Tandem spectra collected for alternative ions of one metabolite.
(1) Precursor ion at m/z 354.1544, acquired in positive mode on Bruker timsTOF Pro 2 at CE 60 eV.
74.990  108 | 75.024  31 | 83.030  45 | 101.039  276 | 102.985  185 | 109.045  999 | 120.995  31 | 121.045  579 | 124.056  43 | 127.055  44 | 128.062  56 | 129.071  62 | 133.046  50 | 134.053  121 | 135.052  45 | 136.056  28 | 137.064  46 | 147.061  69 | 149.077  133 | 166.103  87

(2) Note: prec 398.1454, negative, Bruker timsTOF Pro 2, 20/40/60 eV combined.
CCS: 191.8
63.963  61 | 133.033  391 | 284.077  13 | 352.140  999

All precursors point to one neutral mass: 353.1471 from 354.1544 as [M+H]+; 353.1472 from 398.1454 as [M+HCOO]-.
Question: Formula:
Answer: C18H24FNO3S
Question: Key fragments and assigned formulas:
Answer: from the [M+H]+ precursor, 149.077 C10H10F+; 134.053 C9H7F+; 121.045 C8H6F+; 109.045 C7H6F+; 102.985 C3H3O2S+
Question: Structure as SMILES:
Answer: O=C(CCS(=O)(=O)C1CCCC1)NCC1(c2ccc(F)cc2)CC1
